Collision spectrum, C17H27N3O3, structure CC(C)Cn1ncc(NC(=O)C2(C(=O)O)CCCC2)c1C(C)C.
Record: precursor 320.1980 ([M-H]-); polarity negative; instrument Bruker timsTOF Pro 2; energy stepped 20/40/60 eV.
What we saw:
intense (30-100%): 276.2085 [C16H26N3O-]
moderate (5-30%): 150.0677 [C7H8N3O-],123.0807,180.1501 [C10H18N3-]
faint (0-5%): 219.1379
Collision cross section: 186.0
